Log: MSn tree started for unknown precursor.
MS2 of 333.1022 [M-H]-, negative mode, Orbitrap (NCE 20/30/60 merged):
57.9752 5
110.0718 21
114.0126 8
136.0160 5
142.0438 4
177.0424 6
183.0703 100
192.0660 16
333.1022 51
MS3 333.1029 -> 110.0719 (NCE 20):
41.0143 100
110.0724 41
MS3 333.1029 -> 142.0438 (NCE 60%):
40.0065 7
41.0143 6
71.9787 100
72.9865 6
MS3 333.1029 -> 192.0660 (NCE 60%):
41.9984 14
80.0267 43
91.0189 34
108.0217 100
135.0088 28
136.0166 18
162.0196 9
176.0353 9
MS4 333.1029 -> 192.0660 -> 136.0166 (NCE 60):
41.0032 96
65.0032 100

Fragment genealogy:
C15H17N4O3S- -(C10H9NO3)-> C5H8N3S-
C15H17N4O3S- -(C5H7N3S)-> C10H10NO3- -(C3H6N)-> C7H4O3-
Formula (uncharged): C15H18N4O3S
Can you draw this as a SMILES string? COc1ccc(C(=O)N2CCN(c3nnc(C)s3)CC2)c(O)c1
Compound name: 5-methoxy-2-[4-(5-methyl-1,3,4-thiadiazol-2-yl)piperazine-1-carbonyl]phenol
